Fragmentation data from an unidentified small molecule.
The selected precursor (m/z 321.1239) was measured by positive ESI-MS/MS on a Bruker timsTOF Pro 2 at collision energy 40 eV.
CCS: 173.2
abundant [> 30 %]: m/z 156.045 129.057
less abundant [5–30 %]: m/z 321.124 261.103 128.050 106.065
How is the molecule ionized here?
[M+H]+
What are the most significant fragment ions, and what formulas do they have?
261.103 C17H13N2O+, 156.045 C10H6NO+, 129.057 C9H7N+, 128.050 C9H6N+, 106.065 C7H8N+
Q: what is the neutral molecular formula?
C19H16N2O3
SMILES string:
O=C(O)CCc1ccc(NC(=O)c2ccc3ncccc3c2)cc1
